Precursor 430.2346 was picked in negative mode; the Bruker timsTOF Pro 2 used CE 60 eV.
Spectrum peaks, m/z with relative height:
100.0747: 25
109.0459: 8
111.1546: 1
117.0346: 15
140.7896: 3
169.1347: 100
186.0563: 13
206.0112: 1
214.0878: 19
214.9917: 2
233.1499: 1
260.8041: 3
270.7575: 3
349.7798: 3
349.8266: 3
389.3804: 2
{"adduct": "[M+HCOO]-", "neutral_mass": "385.2365", "fragments": "214.0878 C13H12NO2-; 169.1347 C9H17N2O-; 117.0346 C8H5O-", "formula": "C22H31N3O3", "rdbe": "9", "smiles": "CCCNC(=O)C1CCCN(C(=O)C2CCCN2C(=O)Cc2ccccc2)C1"}
